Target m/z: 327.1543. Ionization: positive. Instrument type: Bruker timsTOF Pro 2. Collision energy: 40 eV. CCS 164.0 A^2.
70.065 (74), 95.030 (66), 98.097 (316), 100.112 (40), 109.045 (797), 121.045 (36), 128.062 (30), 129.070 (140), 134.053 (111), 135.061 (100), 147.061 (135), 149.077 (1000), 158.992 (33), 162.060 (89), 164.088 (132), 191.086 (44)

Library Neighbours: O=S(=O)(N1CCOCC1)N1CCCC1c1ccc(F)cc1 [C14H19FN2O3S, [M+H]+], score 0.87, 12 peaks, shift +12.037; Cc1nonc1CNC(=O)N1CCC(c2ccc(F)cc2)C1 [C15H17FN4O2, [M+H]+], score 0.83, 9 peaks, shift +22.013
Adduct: [M+H]+
Neutral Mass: 326.1464
Candidate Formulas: C17H27O2PS (+0.3 ppm), C13H24F2N2O3S (-1.7 ppm), C16H23FN2O2S (+1.8 ppm), C16H20F2N2O3 (+8.7 ppm); 43 CHNOPSFCl formulas within 10 ppm
Formula: C16H23FN2O2S
Fragments: 149.077 C10H10F+, 147.061 C10H8F+, 129.070 C10H9+, 109.045 C7H6F+, 98.097 C6H12N+
Name: 1-{[2-(4-fluorophenyl)pyrrolidin-1-yl]sulfonyl}azepane
Smiles: O=S(=O)(N1CCCCCC1)N1CCCC1c1ccc(F)cc1
